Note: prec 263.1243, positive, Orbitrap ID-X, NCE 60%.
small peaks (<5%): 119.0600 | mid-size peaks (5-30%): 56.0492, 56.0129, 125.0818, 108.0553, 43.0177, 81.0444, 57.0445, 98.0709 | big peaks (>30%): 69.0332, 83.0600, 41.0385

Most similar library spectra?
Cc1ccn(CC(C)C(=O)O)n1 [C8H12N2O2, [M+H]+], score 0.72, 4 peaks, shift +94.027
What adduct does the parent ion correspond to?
[M+H]+
Possible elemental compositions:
C10H18N2O6 (+2.0 ppm), C11H14N6O2 (-3.1 ppm), C13H17F3O2 (-4.0 ppm), C19H15F (+4.7 ppm); 9 CHNOPSFCl formulas within 5 ppm
Formula:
C11H14N6O2
Major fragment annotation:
69.0332 C4H5O+; 56.0492 C3H6N+; 41.0385 C3H5+
SMILES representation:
Cc1nc(Cn2nnc(NC(=O)C3CC3)c2C)no1
